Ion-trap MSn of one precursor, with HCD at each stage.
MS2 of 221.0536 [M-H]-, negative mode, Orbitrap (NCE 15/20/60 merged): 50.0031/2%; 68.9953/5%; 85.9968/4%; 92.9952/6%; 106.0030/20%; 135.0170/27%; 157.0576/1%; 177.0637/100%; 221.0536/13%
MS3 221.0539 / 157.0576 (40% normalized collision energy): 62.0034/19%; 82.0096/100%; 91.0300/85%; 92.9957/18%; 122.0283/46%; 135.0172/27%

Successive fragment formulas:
C8H8F3N2O2-, minus CHFO2 gives C7H7F2N2-
1. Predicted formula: C8H9F3N2O2
2. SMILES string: CC(C)n1ncc(C(=O)O)c1C(F)(F)F
3. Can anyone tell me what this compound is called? 1-(propan-2-yl)-5-(trifluoromethyl)-1H-pyrazole-4-carboxylic acid
